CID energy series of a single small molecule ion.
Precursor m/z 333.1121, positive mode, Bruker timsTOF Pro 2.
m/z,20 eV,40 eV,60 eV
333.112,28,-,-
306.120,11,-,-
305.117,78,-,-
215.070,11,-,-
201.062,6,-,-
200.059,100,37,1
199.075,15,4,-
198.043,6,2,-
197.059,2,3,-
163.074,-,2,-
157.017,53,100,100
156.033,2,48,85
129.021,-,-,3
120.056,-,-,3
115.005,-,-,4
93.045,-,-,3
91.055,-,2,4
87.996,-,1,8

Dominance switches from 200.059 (C8H11ClN3O+) to 157.017 (C6H6ClN2O+) across the collision energy range.
ADDUCT	[M+H]+
FRAGMENTS	305.117 C15H18ClN4O+; 215.070 C8H12ClN4O+; 200.059 C8H11ClN3O+; 157.017 C6H6ClN2O+; 156.033 C6H7ClN3+
FORMULA	C16H17ClN4O2
SMILES	C1CNC(=O)C(c2ccccc2)N1C(=O)c1nn(C)c(C)c1Cl
